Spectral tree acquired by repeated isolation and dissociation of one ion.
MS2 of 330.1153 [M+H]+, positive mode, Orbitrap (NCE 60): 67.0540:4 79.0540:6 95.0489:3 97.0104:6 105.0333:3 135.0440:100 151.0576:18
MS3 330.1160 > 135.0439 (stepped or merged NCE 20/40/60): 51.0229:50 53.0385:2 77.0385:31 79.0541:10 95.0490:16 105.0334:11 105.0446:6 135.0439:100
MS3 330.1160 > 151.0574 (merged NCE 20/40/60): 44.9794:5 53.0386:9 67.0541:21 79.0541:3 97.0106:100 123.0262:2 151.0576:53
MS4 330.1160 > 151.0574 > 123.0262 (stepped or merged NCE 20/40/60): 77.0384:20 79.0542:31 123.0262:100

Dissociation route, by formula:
C18H20NO3S+ -(C10H13NOS)-> C8H7O2+
C18H20NO3S+ -(C9H9NO3)-> C9H11S+ -(C2H4)-> C7H7S+
Formula	C18H19NO3S
Smiles	O=C(NCc1ccc2c(c1)OCO2)C1(c2cccs2)CCCC1
